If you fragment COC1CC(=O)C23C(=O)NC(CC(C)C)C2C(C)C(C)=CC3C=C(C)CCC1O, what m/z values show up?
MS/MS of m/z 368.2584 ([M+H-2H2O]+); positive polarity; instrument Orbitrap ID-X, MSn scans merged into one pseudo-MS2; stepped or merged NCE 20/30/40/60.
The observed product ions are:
96.0444 ... 55 C5H6NO+;
138.0914 ... 45;
165.0702 ... 43;
166.0865 ... 53;
211.1485 ... 100 C16H19+;
218.1180 ... 45 C13H16NO2+;
350.2484 ... 44;
368.2589 ... 65 C24H34NO2+
